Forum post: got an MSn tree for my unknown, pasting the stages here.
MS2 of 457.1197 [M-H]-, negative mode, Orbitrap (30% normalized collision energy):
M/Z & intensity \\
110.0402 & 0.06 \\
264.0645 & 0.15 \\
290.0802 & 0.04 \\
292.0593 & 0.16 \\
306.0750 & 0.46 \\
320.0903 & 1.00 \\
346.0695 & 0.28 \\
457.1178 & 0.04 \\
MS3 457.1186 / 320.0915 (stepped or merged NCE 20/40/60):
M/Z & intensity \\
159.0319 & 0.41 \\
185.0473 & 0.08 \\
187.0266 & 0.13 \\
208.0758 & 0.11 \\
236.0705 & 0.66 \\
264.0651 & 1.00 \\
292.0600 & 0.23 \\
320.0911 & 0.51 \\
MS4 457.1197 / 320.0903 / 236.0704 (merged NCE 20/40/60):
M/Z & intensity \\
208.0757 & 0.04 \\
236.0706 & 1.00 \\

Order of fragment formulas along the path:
C26H18FN2O5-, minus C7H4FNO gives C19H14NO4-
{"formula": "C26H19FN2O5", "smiles": "O=C(Cn1cc(C(=O)c2ccccc2)c(=O)c2cc3c(cc21)OCCO3)Nc1ccc(F)cc1"}
